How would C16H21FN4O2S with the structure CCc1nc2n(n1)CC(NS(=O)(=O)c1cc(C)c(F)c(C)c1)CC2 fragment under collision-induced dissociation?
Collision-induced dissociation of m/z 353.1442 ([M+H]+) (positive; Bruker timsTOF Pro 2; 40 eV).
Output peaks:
strong (>30%): 111.0797 123.0614 [C8H8F+] 124.0874 [C6H10N3+] 150.1034 187.0229 [C8H8FO2S+] 353.1451 [C16H22FN4O2S+]
medium (5-30%): 103.0546 [C8H7+] 136.0878 137.0881 138.1033 148.0874 [C8H10N3+] 151.0674 151.1026 165.1146 166.1218 171.0281 [C8H8FOS+]
Ion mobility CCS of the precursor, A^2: 185.5
